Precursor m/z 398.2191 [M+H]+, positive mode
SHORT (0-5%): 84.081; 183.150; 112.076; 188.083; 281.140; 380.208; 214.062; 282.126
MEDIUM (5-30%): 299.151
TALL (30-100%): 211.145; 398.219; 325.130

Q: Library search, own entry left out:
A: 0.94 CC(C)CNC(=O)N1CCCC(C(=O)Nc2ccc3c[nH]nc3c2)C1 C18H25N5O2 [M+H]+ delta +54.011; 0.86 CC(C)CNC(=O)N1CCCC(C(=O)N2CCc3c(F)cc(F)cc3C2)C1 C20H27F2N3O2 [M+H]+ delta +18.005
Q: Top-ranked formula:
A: C21H27N5O3
Q: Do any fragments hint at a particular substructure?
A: 84.081 = tetrahydropyridinium (piperidine type)
Q: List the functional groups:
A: amide, urea, benzene ring, piperidine, pyrimidine
Q: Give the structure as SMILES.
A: CC(C)CNC(=O)N1CCCC(C(=O)Nc2ccc(Oc3ncccn3)cc2)C1
Q: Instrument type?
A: Bruker timsTOF Pro 2
Q: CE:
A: 20 eV
Q: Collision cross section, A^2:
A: 208.5
